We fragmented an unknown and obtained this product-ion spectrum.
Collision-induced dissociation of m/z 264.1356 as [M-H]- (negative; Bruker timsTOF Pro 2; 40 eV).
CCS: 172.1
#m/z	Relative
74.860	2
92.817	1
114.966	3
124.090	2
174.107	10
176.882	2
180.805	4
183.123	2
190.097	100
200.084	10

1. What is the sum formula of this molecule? C13H19N3O3
2. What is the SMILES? CCOC(=O)C1(NC(=O)c2cc[nH]n2)CCCCC1
3. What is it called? ethyl 1-(1H-pyrazole-3-amido)cyclohexane-1-carboxylate
